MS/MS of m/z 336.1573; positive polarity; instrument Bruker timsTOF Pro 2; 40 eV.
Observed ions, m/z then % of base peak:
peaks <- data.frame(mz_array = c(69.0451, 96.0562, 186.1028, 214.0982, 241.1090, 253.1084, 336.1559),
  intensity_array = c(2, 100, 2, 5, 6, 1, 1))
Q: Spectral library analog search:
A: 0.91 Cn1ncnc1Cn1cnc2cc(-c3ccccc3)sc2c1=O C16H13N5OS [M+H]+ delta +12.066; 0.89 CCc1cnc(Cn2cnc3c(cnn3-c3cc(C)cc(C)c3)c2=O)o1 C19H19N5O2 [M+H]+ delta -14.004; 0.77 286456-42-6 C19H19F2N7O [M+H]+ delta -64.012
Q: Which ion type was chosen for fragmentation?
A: [M+H]+
Q: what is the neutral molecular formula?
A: C17H17N7O
Q: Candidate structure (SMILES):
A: Cc1cc(C)cc(-n2ncc3c(=O)n(Cc4cnn(C)n4)cnc32)c1
Q: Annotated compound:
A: 1-(3,5-dimethylphenyl)-5-[(2-methyl-2H-1,2,3-triazol-4-yl)methyl]-1H,4H,5H-pyrazolo[3,4-d]pyrimidin-4-one
